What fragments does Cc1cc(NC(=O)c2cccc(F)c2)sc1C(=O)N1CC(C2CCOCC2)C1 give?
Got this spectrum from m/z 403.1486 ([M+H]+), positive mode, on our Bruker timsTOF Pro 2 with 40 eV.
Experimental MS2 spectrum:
intense: 123.025 [C7H4FO+] 262.034 [C13H9FNO2S+]
moderate: 95.030 [C6H4F+]
faint: 95.086 [C7H11+] 141.002 403.149 [C21H24FN2O3S+]
Ion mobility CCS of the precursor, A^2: 205.0
